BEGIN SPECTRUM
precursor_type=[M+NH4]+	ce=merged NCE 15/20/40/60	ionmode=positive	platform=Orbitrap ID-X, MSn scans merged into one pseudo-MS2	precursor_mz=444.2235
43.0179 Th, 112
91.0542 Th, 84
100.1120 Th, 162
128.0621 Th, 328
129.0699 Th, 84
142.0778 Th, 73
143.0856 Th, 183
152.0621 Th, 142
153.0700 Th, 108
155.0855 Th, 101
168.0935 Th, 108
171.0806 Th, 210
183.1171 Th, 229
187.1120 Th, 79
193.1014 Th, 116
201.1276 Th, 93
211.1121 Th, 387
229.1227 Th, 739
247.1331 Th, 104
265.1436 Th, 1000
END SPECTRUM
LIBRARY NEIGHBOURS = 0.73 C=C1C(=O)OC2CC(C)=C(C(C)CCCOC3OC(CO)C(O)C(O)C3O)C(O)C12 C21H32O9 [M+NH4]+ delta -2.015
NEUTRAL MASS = 426.1890
CANDIDATE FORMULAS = C18H31FO10 (-1.1 ppm), C21H30O9 (+1.6 ppm), C23H30N4S2 (-3.6 ppm), C15H23F5N8O (-4.3 ppm); 71 CHNOPSFCl formulas within 5 ppm
FORMULA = C21H30O9
CLASS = Prenol lipids / Terpene lactones
NP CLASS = Terpenoids; Sesquiterpenoids
SMILES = C=C1C(=O)OC2C1CCC(C)(O)C1CC(OC3OC(CO)C(O)C(O)C3O)C(=C)C21
